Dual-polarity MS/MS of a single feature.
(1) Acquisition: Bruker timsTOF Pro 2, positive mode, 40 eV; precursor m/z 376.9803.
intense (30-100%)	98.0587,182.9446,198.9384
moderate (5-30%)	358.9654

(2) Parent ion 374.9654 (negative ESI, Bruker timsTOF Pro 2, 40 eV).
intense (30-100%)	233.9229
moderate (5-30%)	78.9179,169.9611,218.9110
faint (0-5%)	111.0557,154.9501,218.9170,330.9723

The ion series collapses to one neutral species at 375.9730 from 376.9803 as [M+H]+; 375.9727 from 374.9654 as [M-H]-.
1. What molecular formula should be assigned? C12H13BrN2O5S
2. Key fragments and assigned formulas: from the [M-H]- precursor, 233.9229 C6H5BrNO2S-, 218.9110 C6H4BrO2S-, 154.9501 C6H4Br-, 111.0557 C5H7N2O-, 78.9179 Br-
3. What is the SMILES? C(=O)(O)c1ccc(S(=O)(=O)NC2CC(=O)N(C)C2)c(Br)c1
